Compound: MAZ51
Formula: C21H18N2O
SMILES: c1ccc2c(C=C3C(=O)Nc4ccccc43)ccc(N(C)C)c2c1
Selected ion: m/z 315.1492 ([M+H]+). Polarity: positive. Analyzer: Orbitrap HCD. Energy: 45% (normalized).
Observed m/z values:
106.0652   3, 154.0652   3, 155.0731   7, 157.0888   3, 158.0602   3, 167.0732   3, 168.0811   4, 170.0967   10, 182.0966   5, 270.0919   8, 271.1238   3, 272.1313   9, 283.1235   37, 285.1027   4, 299.1185   31, 300.1262   100
